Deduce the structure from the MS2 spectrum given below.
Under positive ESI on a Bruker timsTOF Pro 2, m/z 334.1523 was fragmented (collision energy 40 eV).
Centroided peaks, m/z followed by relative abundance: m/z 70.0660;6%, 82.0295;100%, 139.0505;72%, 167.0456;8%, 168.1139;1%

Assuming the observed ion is [M+H]+, M is 334.1523 - 1.0073 = 333.1450 Da.
Within 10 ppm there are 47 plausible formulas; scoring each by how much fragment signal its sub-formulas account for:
C12H20FN5O5 +0.5 ppm, 100%
C13H24N3O5P -1.0 ppm, 100%
C15H19N5O4 +4.0 ppm, 100%
C12H23N5O4S -6.2 ppm, 100%
Parsimony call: C15H19N5O4 (+4.0 ppm, RDBE 9) beats C12H20FN5O5, which covers the fragments equally but needs more heteroatom kinds.
Top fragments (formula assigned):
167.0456 C7H7N2O3+, loss of C8H13N3O
139.0505 C6H7N2O2+, loss of C9H13N3O2
82.0295 C4H4NO+, loss of C11H16N4O3
70.0660 C4H8N+, loss of C11H12N4O4; pyrrolinium (proline/pyrrolidine immonium)
Likely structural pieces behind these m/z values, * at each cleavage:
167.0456 *C(=O)Cn1ccc(=O)n(C)c1=O
139.0505 *Cn1ccc(=O)n(C)c1=O
70.0660 *C1CCCN1*
The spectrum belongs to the C15H19N5O4 compound o1nc(C2CCCN2C(=O)Cn2ccc(=O)n(C)c2=O)nc1CC.
